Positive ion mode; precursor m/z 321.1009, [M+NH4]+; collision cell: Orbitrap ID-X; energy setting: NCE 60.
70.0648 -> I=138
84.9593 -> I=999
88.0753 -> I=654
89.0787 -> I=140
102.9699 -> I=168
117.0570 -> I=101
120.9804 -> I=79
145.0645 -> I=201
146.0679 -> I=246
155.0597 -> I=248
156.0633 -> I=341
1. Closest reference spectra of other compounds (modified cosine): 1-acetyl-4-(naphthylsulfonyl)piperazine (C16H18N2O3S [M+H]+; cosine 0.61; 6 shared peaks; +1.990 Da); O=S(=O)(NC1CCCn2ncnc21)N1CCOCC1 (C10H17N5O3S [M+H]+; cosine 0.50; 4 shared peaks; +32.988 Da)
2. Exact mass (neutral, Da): 303.0662
3. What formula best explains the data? C16H14ClNO3
4. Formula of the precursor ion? C16H18ClN2O3+
5. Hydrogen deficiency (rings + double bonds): 10
6. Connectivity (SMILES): Cc1ccc2oc(=O)n(CCOc3ccccc3Cl)c2c1
